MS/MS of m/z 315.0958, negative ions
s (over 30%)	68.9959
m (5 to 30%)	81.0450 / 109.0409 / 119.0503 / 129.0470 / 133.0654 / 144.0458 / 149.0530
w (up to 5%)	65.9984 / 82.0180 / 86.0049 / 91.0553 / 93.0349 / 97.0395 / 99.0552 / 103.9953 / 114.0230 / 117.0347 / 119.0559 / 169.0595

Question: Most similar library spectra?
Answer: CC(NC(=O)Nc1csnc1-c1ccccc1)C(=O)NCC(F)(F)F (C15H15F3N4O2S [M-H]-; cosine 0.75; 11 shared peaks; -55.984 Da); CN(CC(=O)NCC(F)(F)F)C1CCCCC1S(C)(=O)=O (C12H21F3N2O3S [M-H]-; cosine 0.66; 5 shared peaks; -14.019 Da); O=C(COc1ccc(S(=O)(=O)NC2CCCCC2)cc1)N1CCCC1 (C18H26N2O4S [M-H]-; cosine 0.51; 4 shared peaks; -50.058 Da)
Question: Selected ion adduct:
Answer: [M-H]-
Question: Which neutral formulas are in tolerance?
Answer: C14H15F3N2O3 (-1.3 ppm), C10H25N2O3PS2 (-4.3 ppm), C20H13FN2O (+6.0 ppm), C12H17FN4O3S (+8.0 ppm), C10H19F2N2O5P (+9.8 ppm); 60 CHNOPSFCl formulas within 10 ppm
Question: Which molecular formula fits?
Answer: C14H15F3N2O3
Question: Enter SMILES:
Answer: CN(CC(=O)NCC(F)(F)F)C(=O)C1COc2ccccc21
Question: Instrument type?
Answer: Bruker timsTOF Pro 2
Question: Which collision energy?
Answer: 60 eV
Question: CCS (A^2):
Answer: 163.2
